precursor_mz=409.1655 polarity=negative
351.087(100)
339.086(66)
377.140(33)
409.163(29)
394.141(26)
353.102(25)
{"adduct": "[M-H]-", "formula": "C24H26O6", "fragments": "394.141 C23H22O6-, 377.140 C23H21O5-, 353.102 C20H17O6-, 351.087 C20H15O6-, 339.086 C19H15O6-", "neutral_losses": "CH3 (a methyl radical) to 394.141, CH4O (methanol) to 377.140, C4H8 (butene) to 353.102", "class": "Benzopyrans", "groups": "phenol, methoxy, benzene ring, prenyl", "name": "3-isomangostin", "smiles": "COc1c(O)cc2oc3cc4c(c(O)c3c(=O)c2c1CC=C(C)C)CCC(C)(C)O4", "reported_from": "Garcinia mangostana, Garcinia morella and 1 more", "instrument": "Orbitrap ID-X", "collision_energy": "45% (normalized)"}
